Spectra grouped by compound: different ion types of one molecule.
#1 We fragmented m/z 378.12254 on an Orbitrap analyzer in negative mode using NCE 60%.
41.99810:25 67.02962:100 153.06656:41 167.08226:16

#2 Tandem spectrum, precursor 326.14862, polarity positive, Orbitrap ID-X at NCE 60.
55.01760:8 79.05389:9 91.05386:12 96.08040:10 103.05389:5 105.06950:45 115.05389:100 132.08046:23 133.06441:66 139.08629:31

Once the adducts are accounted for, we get 343.1531 from 378.12254 as [M+Cl]-; 343.1519 from 326.14862 as [M+H-H2O]+.
{"formula": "C18H21N3O4", "fragments": "from the [M+H-H2O]+ precursor, 139.08629 C7H11N2O+, 133.06441 C9H9O+, 132.08046 C9H10N+, 115.05389 C9H7+, 105.06950 C8H9+", "smiles": "O=C(CN1C(=O)NC2(CCCC2)C1=O)NC1c2ccccc2CC1O"}
